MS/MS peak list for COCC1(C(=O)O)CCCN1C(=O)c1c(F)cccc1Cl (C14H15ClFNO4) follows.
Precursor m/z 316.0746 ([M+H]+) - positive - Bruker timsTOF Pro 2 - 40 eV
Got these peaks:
30-100% | 156.986 [C7H3ClFO+]
5-30% | 284.050 [C13H12ClFNO3+]
0-5% | 128.991 [C6H3ClF+]
Collision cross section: 159.6
